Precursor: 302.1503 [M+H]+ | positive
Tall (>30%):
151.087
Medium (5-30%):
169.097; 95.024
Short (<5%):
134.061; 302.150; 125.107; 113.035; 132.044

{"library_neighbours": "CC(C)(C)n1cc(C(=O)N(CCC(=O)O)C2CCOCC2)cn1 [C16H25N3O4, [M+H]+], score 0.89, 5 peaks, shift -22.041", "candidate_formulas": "C16H19N3O3 (+1.3 ppm), C10H25Cl2N5O (-2.0 ppm), C8H24ClN7OS (-7.1 ppm), C10H24ClN3O5 (+8.6 ppm); 31 CHNOPSFCl formulas within 10 ppm", "formula": "C16H19N3O3", "fragments": "151.087 C8H11N2O+; 134.061 C8H8NO+; 95.024 C4H3N2O+", "groups": "carboxylic acid; amide; benzene ring; pyrazole", "smiles": "CC(C)Cn1cc(C(=O)Nc2ccccc2CC(=O)O)cn1", "instrument": "Bruker timsTOF Pro 2", "collision_energy": "20 eV", "ccs": "173.7"}
